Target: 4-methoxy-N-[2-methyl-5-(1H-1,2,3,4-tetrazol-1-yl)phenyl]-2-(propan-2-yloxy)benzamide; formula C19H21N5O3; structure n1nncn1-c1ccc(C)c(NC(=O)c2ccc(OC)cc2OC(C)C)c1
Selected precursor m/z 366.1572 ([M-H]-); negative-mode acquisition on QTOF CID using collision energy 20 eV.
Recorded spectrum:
strong (>30%): 296.103 366.157
medium (5-30%): 145.065 146.072 172.051 263.069 277.086 278.093 281.081 295.096 324.110 338.152
weak (<5%): 135.009 311.140
CCS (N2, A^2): 192.7
